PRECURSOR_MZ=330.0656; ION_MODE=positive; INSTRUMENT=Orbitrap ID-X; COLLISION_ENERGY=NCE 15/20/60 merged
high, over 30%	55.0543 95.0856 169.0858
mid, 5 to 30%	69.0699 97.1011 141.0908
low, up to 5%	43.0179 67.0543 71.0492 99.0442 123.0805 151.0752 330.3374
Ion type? [M+H]+
Formula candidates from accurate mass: C15H17Cl2NO3 (-0.7 ppm), C7H16F4N3O3PS (-0.9 ppm), C8H14Cl2FN7O2 (+4.0 ppm), C9H6F3N9O2 (-4.0 ppm), C11H18ClF2N3S2 (-4.7 ppm); 41 CHNOPSFCl formulas within 5 ppm
Which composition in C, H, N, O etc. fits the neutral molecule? C15H17Cl2NO3
Which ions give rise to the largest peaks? 169.0858 C9H13O3+; 141.0908 C8H13O2+; 97.1011 C7H13+; 95.0856 C7H11+; 69.0699 C5H9+; 67.0543 C5H7+; 55.0543 C4H7+
Q: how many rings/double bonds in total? 7
Structure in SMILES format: CC1CC(CC(C)C(=O)Nc2cc(Cl)ccc2Cl)C(=O)O1
